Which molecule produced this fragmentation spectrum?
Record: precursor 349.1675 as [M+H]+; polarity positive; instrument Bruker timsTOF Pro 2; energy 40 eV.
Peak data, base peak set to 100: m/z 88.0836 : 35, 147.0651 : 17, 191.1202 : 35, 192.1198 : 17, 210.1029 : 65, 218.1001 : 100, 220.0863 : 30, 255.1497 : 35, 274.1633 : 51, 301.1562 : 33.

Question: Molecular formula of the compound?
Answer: C20H20N4O2
Question: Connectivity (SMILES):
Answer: O=C1CCCCC(C(=O)Nc2ccccc2-c2nc3ccccc3[nH]2)N1
